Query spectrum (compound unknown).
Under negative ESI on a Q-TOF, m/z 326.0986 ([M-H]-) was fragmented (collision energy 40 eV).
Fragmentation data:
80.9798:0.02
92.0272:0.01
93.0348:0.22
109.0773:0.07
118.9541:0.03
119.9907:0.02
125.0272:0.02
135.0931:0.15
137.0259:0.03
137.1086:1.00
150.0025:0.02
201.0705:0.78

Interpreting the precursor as [M-H]- gives M = 326.0986 + 1.0073, i.e. 327.1059 Da.
Accurate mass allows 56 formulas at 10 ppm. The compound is C14H18FN3O3S (+1.8 ppm, 7 rings plus double bonds).
What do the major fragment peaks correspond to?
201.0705 C8H13N2O2S-, loss of C6H4FNO
137.1086 C8H13N2-, loss of C6H4FNO3S
135.0931 C8H11N2-, loss of C6H6FNO3S
109.0773 C6H9N2-, loss of C8H8FNO3S
93.0348 C6H5O-, loss of C8H12FN3O2S
Which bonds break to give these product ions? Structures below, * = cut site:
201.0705 *S(=O)(=O)c1c(CC)nn(C)c1CC
137.1086 *c1c(CC)nn(C)c1CC
135.0931 *c1c(CC)nn(C)c1CC
93.0348 *c1ccc(O)c(*)c1
Name: 3,5-diethyl-N-(5-fluoro-2-hydroxyphenyl)-1-methyl-1H-pyrazole-4-sulfonamide; Formula: C14H18FN3O3S; SMILES: CCc1nn(C)c(CC)c1S(=O)(=O)Nc1cc(F)ccc1O
